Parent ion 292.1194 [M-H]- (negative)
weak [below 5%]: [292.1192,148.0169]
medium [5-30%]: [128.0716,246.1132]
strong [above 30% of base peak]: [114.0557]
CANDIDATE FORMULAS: C15H19NO5 (+1.2 ppm), C10H20ClF4N3 (-5.2 ppm), C10H19F4NO4 (+5.6 ppm), C16H20FNOS (+5.8 ppm); 22 CHNOPSFCl formulas within 10 ppm
FORMULA: C15H19NO5
NEUTRAL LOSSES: CH2O2 (formic acid (or H2O + CO)) to 246.1132
GROUPS: carboxylic acid; amide; methoxy; benzene ring; pyrrolidine
SMILES: COc1cccc(OC)c1CC(=O)N1CCCC1C(=O)O
INSTRUMENT: Bruker timsTOF Pro 2
COLLISION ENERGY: stepped 20/40/60 eV
CCS: 245.5
